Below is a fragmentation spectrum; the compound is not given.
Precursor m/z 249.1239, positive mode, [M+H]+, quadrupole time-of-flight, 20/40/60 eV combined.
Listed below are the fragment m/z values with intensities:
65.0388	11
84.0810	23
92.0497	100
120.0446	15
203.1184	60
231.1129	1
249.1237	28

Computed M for [M+H]+: 249.1239 - 1.0073 = 248.1166
A 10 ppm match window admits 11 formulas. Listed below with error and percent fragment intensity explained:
C13H16N2O3 +2.1 ppm, 100%
C11H18F2N2S +3.0 ppm, 64%
C7H17N6O2P +6.3 ppm, 93%
C11H13FN6 -7.9 ppm, 99%
Fragment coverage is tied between C13H16N2O3 and C11H13FN6; the assignment is C13H16N2O3 (+2.1 ppm, RDBE 7).
Annotated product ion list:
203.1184 C12H15N2O+, loss of formic acid (or H2O + CO) (CH2O2)
120.0446 C7H6NO+, loss of C6H11NO2
92.0497 C6H6N+, loss of C7H11NO3
84.0810 C5H10N+, loss of C8H7NO3; tetrahydropyridinium (piperidine type)
65.0388 C5H5+, loss of C8H12N2O3
Fragment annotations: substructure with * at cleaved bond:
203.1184 *C1CCCCN1C(=O)c1cccc(C)n1
120.0446 *C(=O)c1cccc(C)n1
92.0497 *c1cccc(C)n1
84.0810 *C1CCCCN1*
The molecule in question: 1-(6-methylpyridine-2-carbonyl)piperidine-2-carboxylic acid (C13H16N2O3), SMILES Cc1cccc(C(=O)N2CCCCC2C(=O)O)n1.
Note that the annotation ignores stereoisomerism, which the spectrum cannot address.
